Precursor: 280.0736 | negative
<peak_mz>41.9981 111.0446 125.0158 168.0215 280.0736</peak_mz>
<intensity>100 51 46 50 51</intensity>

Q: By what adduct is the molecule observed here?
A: [M-H]-
Q: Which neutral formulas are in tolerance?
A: C8H16F4NO3P (+1.7 ppm), C13H16NO4P (-2.9 ppm), C15H11N3O3 (+3.0 ppm), C14H16ClNO3 (-3.5 ppm), C13H13F2N3S (+3.7 ppm); 15 CHNOPSFCl formulas within 5 ppm
Q: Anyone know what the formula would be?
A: C14H16ClNO3
Q: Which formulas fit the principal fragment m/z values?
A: 168.0215 C8H7ClNO-; 125.0158 C7H6Cl-; 111.0446 C6H7O2-; 41.9981 CNO-
Q: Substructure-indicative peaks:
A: 41.9981 = cyanate
Q: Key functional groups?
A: carboxylic acid, amide, benzene ring, aryl chloride
Q: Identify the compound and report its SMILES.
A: Clc1cc(C(=O)NC2CCC(C(=O)O)C2)ccc1C
Q: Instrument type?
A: Orbitrap ID-X
Q: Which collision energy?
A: NCE 45%
